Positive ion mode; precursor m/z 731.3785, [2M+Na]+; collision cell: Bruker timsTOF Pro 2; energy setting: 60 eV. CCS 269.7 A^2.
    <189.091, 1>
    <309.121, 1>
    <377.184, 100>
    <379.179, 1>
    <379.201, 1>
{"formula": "C21H26N2O3", "fragments": "377.184 C21H26N2NaO3+", "smiles": "Cn1cccc1C1COCCN1C(=O)c1cccc(OC2CCCC2)c1"}
